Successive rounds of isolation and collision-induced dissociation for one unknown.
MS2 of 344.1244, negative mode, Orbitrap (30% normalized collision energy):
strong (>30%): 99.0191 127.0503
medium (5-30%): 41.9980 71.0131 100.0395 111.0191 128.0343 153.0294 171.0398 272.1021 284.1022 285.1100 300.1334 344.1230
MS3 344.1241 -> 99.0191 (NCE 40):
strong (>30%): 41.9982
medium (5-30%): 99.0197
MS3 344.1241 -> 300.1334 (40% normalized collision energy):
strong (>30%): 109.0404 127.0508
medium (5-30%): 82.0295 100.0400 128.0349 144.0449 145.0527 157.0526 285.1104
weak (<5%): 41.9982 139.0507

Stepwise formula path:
C17H18N3O5- -(C14H15NO3)-> C3H3N2O2-
C17H18N3O5- -(CO2)-> C16H18N3O3-
Anyone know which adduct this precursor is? [M-H]-
Formula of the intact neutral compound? C17H19N3O5
Class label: Azolidines
Output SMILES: O=C1NC(CCC(=O)O)C(=O)N1CCc1c[nH]c2ccc(OC)cc12
